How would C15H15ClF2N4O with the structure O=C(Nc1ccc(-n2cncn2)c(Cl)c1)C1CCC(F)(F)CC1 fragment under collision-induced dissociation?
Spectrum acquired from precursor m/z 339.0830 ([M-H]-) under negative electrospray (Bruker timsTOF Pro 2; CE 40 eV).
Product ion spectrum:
151.007	3
157.052	5	C8H5N4-
184.051	3	C10H6N3O-
191.997	39
193.029	100	C8H6ClN4-
219.008	5	C9H4ClN4O-
221.023	2	C9H6ClN4O-
236.083	2	C14H10N3O-
245.061	2
247.039	8	C11H8ClN4O-
256.089	3
272.061	2	C14H11ClN3O-
276.095	2	C14H12F2N3O-
299.070	8	C15H12ClN4O-
319.078	43	C15H13ClFN4O-
339.084	5	C15H14ClF2N4O-
